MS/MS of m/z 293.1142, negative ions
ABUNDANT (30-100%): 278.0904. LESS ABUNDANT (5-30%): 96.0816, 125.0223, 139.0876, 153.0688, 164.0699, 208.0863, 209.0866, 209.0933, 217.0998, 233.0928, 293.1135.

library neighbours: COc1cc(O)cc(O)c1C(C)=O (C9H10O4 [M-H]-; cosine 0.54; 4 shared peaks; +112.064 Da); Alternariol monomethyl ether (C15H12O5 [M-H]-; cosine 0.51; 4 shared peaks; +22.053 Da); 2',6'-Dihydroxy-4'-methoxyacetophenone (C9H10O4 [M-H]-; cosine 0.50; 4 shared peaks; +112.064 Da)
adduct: [M-H]-
formula: C14H18N2O5
fragments: 278.0904 C13H14N2O5-, 233.0928 C12H13N2O3-, 217.0998 C12H13N2O2-, 208.0863 C10H12N2O3-, 164.0699 C9H10NO2-, 139.0876 C7H11N2O-, 96.0816 C6H10N-
groups: amide, methoxy, piperidine
smiles: CNC(=O)C1CCCCN1C(=O)c1cc(=O)c(OC)co1
instrument: Bruker timsTOF Pro 2
collision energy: stepped 20/40/60 eV
ccs: 167.4
